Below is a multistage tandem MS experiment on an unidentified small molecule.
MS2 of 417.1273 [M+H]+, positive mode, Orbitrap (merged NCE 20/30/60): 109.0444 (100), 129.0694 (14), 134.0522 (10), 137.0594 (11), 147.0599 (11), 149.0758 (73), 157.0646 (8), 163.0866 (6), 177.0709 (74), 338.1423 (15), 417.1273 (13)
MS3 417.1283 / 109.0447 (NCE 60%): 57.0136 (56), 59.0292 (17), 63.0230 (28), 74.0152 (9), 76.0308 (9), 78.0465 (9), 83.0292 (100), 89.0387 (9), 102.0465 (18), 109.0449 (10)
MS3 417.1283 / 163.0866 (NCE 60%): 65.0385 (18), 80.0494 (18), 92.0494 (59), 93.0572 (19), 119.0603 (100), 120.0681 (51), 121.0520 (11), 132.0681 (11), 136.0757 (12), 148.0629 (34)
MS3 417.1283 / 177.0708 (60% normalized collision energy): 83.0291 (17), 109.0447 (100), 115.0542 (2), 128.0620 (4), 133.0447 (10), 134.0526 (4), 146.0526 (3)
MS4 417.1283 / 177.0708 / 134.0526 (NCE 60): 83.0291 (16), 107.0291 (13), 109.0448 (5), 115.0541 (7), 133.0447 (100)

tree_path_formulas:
C21H22FN2O4S+, minus C14H16N2O4S gives C7H6F+
C21H22FN2O4S+, minus C12H11FO3S gives C9H11N2O+
1. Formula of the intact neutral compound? C21H21FN2O4S
2. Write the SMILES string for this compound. COc1cc(Cc2noc(C3(Cc4ccccc4F)CC3)n2)ccc1S(C)(=O)=O
